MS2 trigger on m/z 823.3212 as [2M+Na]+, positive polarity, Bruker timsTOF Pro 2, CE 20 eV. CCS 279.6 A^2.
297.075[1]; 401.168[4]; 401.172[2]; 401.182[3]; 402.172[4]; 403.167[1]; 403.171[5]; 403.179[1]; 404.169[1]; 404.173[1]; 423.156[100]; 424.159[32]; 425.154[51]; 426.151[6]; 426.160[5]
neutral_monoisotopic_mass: 400.1666. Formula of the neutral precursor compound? C21H25ClN4O2.
